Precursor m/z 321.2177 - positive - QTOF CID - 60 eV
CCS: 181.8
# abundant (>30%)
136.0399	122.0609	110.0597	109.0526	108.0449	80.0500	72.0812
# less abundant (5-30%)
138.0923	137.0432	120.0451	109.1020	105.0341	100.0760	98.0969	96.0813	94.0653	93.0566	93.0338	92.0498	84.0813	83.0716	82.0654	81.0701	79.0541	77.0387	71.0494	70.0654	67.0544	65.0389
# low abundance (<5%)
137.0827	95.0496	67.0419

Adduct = [M+H]+
Formula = C18H28N2O3
Smiles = c1cccc(OCC)c1NC(=O)CNC1CC(C)(C)OC1(C)C
